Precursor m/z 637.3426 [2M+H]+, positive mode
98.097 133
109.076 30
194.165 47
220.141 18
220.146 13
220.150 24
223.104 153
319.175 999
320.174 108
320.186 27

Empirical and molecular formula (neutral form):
C14H21F3N4O
Major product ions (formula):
194.165 C11H20N3+; 98.097 C6H12N+
Structural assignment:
Cc1n[nH]c(C)c1C1CCCCCN1C(=O)NCC(F)(F)F
MS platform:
Bruker timsTOF Pro 2
CE:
20/40/60 eV combined
Collision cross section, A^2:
241.4
